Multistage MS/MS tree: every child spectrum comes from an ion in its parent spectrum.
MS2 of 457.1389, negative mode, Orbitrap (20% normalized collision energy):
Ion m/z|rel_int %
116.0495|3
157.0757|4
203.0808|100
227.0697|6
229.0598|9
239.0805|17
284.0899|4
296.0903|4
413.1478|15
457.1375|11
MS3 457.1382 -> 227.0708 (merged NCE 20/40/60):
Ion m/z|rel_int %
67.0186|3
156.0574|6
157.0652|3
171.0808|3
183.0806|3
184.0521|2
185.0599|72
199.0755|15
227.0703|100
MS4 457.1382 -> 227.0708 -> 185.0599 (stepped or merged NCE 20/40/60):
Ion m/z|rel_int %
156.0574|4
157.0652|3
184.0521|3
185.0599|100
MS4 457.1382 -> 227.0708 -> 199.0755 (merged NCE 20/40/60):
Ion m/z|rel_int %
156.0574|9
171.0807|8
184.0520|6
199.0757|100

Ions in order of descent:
C26H21N2O6- -(C12H10N2O3)-> C14H11O3- -(C2H2O)-> C12H9O2-
C26H21N2O6- -(C12H10N2O3)-> C14H11O3- -(CO)-> C13H11O2-
{"adduct": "[M-H]-", "formula": "C26H22N2O6", "smiles": "c12cc3occ(C)c3cc1c(C)c(CC(=O)NC(Cc1c[nH]c3ccccc13)C(=O)O)c(=O)o2", "name": "EiM07-29544"}
